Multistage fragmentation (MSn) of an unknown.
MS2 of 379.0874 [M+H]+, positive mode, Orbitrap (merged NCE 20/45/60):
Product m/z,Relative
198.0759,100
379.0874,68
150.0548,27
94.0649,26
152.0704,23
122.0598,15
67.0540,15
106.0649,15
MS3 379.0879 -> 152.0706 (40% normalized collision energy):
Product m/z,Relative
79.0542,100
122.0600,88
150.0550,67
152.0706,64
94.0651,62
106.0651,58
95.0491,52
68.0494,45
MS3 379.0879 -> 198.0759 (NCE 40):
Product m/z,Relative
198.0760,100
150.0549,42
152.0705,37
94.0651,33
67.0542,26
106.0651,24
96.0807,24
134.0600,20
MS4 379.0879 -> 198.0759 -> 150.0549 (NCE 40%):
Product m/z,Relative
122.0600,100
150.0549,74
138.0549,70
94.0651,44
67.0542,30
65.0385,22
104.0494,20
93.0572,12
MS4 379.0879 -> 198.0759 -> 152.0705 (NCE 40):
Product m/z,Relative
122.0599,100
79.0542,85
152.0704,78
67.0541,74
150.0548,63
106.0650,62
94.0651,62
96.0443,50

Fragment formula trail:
C18H20ClN2O3S+ -(C10H10ClNOS)-> C8H10NO2+
formula	C18H19ClN2O3S
smiles	c1oc(C2CCOCC2)nc1C(=O)N1CCCSc2ccc(Cl)cc21
